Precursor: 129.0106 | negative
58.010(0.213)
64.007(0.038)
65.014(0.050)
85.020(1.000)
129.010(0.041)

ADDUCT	[M-H]-
NEUTRAL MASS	130.0179
CANDIDATE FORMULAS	C4H3FN2O2 (+0.2 ppm), C5H7O2P (-3.8 ppm)
FORMULA	C4H3FN2O2
NAME	4-fluoro-1H-pyrazole-3-carboxylic acid
SMILES	O=C(O)c1[nH]ncc1F
INSTRUMENT	Orbitrap ID-X
COLLISION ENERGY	merged NCE 15/20/60
